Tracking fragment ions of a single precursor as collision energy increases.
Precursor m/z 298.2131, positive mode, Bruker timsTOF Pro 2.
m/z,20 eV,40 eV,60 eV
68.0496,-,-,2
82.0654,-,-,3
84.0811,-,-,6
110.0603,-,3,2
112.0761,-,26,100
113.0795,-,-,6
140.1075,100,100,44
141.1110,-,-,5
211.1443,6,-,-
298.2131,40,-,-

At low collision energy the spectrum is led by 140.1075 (C8H14NO+); at high energy, 112.0761 (C6H10NO+) takes over.
Precursor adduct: [M+H]+. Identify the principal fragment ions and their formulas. 140.1075 C8H14NO+, 112.0761 C6H10NO+. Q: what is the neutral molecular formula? C15H27N3O3. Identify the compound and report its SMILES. CC(C)NC(=O)CCNC(=O)C1(N2CCOCC2)CCC1. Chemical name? 3-{[1-(morpholin-4-yl)cyclobutyl]formamido}-N-(propan-2-yl)propanamide.
